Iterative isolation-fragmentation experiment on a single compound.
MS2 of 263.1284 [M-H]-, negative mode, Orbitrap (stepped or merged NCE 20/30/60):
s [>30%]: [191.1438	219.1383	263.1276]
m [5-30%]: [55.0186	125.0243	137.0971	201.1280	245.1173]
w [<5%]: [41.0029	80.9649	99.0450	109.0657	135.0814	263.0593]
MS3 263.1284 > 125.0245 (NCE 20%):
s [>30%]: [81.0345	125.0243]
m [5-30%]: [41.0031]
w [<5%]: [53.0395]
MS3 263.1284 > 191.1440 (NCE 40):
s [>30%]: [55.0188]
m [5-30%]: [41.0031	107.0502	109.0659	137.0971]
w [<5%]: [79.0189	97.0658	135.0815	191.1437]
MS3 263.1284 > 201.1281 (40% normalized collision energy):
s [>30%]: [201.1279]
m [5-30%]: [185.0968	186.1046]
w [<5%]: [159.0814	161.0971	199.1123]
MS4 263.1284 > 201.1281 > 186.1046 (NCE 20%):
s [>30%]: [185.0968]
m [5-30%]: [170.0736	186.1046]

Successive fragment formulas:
C15H19O4- -(C2O3)-> C13H19O-
C15H19O4- -(CH2O3)-> C14H17O- -(CH3)-> C13H14O-
Question: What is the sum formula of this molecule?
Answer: C15H20O4
Question: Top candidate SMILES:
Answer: CC1=CCCC(C)C(=O)CC2=C(C)C(=O)OC2(O)C1
Question: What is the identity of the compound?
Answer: (9E)-11a-hydroxy-3,6,10-trimethyl-6,7,8,11-tetrahydro-4H-cyclodeca[b]furan-2,5-dione
Question: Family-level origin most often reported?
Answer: Zingiberaceae
